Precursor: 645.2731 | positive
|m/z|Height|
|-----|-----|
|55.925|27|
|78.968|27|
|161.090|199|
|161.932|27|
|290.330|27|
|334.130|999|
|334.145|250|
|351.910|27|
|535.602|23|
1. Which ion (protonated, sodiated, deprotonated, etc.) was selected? [2M+Na]+
2. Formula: C13H21N5O2S
3. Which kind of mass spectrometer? Bruker timsTOF Pro 2
4. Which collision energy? 60 eV
5. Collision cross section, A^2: 256.9
